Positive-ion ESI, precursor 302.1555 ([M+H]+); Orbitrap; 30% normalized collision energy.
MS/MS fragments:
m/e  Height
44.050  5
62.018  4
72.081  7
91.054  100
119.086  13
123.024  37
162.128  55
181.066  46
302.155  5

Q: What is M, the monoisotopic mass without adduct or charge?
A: 301.1478
Q: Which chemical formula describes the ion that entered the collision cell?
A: C18H21FNO2+
Q: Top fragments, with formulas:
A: 181.066 C10H10FO2+, 162.128 C11H16N+, 123.024 C7H4FO+, 119.086 C9H11+, 91.054 C7H7+, 72.081 C4H10N+, 44.050 C2H6N+
Q: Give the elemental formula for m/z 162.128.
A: C11H16N+
Q: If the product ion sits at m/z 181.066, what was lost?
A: C8H11N
Q: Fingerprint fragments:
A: 91.054 = benzyl/tropylium
Q: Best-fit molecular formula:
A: C18H20FNO2
Q: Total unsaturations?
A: 9
Q: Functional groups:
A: ester; tertiary amine; benzene ring; aryl fluoride
Q: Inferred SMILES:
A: CC(CN(C)Cc1ccccc1)OC(=O)c1ccc(F)cc1
